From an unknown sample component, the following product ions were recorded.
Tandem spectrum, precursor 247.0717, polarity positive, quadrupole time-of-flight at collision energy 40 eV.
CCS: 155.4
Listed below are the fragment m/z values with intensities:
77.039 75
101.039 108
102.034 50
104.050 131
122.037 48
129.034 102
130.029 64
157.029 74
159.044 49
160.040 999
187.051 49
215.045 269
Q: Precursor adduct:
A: [M+H]+
Q: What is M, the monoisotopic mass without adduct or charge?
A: 246.0641
Q: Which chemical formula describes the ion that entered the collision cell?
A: C12H11N2O4+
Q: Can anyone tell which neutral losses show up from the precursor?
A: CH4O (methanol) to 215.045
Q: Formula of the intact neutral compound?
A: C12H10N2O4
Q: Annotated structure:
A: COC(=O)c1cc(-c2ccc3c(c2)OCO3)[nH]n1
